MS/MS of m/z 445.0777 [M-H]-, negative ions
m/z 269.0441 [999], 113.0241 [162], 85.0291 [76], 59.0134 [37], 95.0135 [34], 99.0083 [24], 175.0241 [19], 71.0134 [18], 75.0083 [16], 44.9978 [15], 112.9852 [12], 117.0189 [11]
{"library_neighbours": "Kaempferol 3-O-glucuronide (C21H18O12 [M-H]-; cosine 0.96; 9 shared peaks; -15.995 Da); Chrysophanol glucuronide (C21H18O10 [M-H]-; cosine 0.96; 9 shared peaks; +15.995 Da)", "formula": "C21H18O11", "class": "Flavonoids / Flavonoid glycosides", "np_class": "Shikimates and Phenylpropanoids; Flavonoids", "name": "Baicalin", "smiles": "O=C(O)C1OC(Oc2cc3oc(-c4ccccc4)cc(=O)c3c(O)c2O)C(O)C(O)C1O", "instrument": "Orbitrap ID-X", "collision_energy": "NCE 30"}
